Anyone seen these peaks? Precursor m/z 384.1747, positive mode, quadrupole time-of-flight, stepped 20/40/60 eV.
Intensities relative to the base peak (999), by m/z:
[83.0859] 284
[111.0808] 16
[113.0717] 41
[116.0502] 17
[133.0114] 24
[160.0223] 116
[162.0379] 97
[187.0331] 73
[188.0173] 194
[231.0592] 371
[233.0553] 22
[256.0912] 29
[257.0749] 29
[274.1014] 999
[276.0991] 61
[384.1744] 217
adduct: [M+H]+
formula: C21H25N3O2S
smiles: N1(C(=O)c2nc(-c3ccccc3)cs2)CCN(C(=O)C2CCCCC2)CC1
